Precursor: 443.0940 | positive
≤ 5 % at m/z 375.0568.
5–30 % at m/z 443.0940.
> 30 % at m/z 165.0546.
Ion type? [M+H]+
Elemental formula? C21H19ClN4O3S
Can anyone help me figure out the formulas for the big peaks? 165.0546 C9H9O3+
Structure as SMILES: COc1cccc(C(=O)N(CCn2cccn2)c2nc3c(Cl)cccc3s2)c1OC
Which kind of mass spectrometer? Orbitrap ID-X
Energy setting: NCE 15%
